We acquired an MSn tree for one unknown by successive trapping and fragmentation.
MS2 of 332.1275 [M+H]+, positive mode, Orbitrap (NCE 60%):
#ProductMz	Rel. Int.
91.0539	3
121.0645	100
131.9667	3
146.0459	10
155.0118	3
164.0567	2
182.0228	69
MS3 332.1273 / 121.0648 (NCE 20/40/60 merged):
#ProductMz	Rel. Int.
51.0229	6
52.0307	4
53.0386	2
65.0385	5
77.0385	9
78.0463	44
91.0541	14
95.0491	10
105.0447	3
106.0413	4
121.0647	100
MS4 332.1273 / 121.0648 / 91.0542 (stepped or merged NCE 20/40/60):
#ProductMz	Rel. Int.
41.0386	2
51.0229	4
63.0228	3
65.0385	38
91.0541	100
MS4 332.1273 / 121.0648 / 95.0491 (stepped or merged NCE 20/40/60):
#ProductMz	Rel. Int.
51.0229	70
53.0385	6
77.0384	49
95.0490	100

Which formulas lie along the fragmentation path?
C16H19ClN5O+, minus C8H10ClN5 gives C8H9O+, minus CH2O gives C7H7+
C16H19ClN5O+, minus C8H10ClN5 gives C8H9O+, minus C2H2 gives C6H7O+
formula: C16H18ClN5O
smiles: COc1ccc(CNc2nc(Cl)nc3c2ncn3C(C)C)cc1
